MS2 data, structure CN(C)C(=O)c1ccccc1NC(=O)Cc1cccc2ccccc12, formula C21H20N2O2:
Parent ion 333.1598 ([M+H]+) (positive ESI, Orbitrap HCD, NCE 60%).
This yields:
STRONG [above 30% of base peak]: m/z 141.069
MEDIUM [5-30%]: m/z 46.065, 120.044
WEAK [below 5%]: m/z 270.091
